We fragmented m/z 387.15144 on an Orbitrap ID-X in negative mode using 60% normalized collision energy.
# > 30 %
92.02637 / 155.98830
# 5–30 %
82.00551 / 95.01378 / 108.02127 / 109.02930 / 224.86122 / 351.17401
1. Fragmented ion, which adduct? [M+Cl]-
2. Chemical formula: C18H28N2O3S
3. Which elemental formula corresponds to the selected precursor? C18H28ClN2O3S-
4. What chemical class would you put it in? Benzene and substituted derivatives / Benzenesulfonamides
5. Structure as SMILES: CC1CCN(CCC2CCCN2S(=O)(=O)c2cccc(O)c2)CC1
